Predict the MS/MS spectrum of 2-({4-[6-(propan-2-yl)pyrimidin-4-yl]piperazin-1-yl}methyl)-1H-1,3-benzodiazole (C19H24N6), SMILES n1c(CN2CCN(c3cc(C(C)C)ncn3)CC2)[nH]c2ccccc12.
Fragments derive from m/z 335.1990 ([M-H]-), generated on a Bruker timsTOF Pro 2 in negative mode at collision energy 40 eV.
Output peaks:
117.0444 (2, C7H5N2-), 121.0637 (2, C6H7N3-), 130.0538 (100, C8H6N2-), 135.0920 (3, C8H11N2-), 136.0888 (88, C7H10N3-), 157.0777 (3, C10H9N2-), 162.1068 (3), 172.0881 (31, C10H10N3-), 186.1038 (10, C11H12N3-), 198.1040 (6, C12H12N3-), 205.1461 (24, C11H17N4-), 335.1990 (13, C19H23N6-)
CCS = 193.9
